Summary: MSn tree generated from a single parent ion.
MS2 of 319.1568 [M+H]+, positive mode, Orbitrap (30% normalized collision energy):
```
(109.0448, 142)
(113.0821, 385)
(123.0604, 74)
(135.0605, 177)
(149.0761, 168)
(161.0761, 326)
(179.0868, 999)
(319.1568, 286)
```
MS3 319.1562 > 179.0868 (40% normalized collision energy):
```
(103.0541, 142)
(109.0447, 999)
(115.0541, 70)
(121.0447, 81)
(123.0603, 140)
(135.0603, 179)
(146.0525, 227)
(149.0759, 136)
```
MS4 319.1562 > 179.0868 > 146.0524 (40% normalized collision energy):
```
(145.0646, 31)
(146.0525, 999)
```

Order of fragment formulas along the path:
C16H20FN4O2+ -(C5H8N4O)-> C11H12FO+ -(CH5O)-> C10H7F+
{"formula": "C16H19FN4O2", "smiles": "CCn1cnnc1NC(=O)C1(c2cccc(F)c2)CCOCC1"}
